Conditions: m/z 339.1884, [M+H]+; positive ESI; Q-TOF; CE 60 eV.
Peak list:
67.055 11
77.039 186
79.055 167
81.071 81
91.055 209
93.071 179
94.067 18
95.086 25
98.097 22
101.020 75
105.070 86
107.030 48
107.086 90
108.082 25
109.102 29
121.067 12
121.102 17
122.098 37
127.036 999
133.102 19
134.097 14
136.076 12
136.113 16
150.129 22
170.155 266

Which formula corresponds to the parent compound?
C18H24F2N2O2
What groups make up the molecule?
alcohol; urea; benzene ring; piperidine; aryl fluoride
Structure, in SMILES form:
O=C(NCc1cc(F)ccc1F)N1CCC2(CCC(O)CC2)CC1
